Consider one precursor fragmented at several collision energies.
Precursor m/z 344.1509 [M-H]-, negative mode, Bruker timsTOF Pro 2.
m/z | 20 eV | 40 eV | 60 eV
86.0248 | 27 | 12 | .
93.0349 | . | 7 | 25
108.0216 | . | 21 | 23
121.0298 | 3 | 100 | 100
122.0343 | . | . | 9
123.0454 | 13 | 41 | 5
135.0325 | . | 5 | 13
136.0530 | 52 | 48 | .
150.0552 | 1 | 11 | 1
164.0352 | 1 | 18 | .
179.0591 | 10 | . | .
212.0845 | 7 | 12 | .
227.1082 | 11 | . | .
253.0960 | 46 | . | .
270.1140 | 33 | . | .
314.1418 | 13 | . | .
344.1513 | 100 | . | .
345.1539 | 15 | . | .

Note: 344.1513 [C19H22NO5-] is the top peak at low CE, replaced by 121.0298 [C7H5O2-] once the energy is high.
1. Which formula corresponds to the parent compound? C19H23NO5
2. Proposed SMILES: COc1cc(CNC(=O)C(C)(O)CO)ccc1OCc1ccccc1
